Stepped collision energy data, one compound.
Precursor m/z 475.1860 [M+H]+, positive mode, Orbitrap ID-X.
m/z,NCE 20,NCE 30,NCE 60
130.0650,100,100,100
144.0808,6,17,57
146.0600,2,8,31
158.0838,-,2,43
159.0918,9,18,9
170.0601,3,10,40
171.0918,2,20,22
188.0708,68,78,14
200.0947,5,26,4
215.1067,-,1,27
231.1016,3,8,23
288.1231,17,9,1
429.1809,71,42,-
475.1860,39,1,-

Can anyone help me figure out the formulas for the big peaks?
429.1809 C26H25N2O4+, 288.1231 C16H18NO4+, 231.1016 C14H15O3+, 215.1067 C14H15O2+, 200.0947 C12H12N2O+, 188.0708 C11H10NO2+, 171.0918 C11H11N2+, 170.0601 C11H8NO+
What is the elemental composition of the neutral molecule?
C27H26N2O6
Name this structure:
EiM07-17243
Inferred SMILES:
Cc1c(OCC(=O)NC(Cc2c[nH]c3ccccc23)C(=O)O)ccc2c3c(c(=O)oc12)CCCC3
